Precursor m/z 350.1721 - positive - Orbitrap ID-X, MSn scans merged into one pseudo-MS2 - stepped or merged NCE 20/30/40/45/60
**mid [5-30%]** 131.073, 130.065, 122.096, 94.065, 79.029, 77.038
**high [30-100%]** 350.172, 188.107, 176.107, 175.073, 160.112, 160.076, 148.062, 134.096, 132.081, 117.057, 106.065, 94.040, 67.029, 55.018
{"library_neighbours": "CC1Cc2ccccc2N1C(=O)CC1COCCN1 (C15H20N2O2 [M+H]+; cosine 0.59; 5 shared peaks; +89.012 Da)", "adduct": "[M+H]+", "neutral_mass": "349.1651", "formula": "C18H19N7O", "fragments": "188.107 C12H14NO+; 176.107 C11H14NO+; 175.073 C7H7N6+; 160.112 C11H14N+; 148.062 C6H6N5+; 134.096 C9H12N+; 132.081 C9H10N+; 55.018 C3H3O+", "smiles": "CCN(C(=O)C1CN(c2cc(-n3cncn3)ncn2)C1)c1ccccc1"}
